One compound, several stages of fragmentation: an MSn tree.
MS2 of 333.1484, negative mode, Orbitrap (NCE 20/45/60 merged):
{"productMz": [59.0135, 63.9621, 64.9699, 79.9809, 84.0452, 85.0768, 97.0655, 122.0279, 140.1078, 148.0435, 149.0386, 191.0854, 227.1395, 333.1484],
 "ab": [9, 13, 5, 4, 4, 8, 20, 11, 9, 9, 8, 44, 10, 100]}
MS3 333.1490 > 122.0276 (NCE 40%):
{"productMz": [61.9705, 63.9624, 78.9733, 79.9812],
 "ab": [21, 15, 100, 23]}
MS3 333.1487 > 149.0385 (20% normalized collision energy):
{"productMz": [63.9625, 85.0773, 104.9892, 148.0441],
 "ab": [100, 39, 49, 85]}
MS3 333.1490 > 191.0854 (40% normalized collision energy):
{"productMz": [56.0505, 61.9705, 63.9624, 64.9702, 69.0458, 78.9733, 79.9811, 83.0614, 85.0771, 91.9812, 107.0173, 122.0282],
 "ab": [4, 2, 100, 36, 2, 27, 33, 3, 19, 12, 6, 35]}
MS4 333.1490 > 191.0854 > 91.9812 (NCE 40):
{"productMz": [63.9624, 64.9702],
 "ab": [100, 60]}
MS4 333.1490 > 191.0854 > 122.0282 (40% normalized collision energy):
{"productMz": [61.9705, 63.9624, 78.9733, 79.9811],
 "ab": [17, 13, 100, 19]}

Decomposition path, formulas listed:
C14H25N2O5S- -(C11H17NO3)-> C3H8NO2S-
C14H25N2O5S- -(C10H16O3)-> C4H9N2O2S-
C14H25N2O5S- -(C7H10O3)-> C7H15N2O2S- -(C6H13N)-> CH2NO2S-
C14H25N2O5S- -(C7H10O3)-> C7H15N2O2S- -(C4H7N)-> C3H8NO2S-
{"adduct": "[M-H]-", "formula": "C14H26N2O5S", "smiles": "CCCS(=O)(=O)N1CCN(C(=O)CC(C)(C)CC(=O)O)CC1"}
